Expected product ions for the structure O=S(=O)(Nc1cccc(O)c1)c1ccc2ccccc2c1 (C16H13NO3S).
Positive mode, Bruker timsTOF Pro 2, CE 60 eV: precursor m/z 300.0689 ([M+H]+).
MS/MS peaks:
strong (>30%): 109.0530 [C6H7NO+] 127.0551 [C10H7+] 80.0504 [C5H6N+]
medium (5-30%): 81.0578 [C5H7N+] 126.0467 [C10H6+]
weak (<5%): 77.0394 [C6H5+] 108.0453 [C6H6NO+]
CCS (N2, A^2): 166.1
